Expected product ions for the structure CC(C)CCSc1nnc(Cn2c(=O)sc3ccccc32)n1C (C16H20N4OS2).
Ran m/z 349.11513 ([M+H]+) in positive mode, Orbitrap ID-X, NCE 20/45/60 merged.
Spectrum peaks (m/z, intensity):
349.11463 100 / 279.03711 30 / 198.10592 6 / 152.01640 25 / 136.02158 6 / 130.04303 2 / 129.03542 15 / 128.02756 99 / 71.08533 5 / 70.05240 7 / 43.05413 4 / 41.03853 4
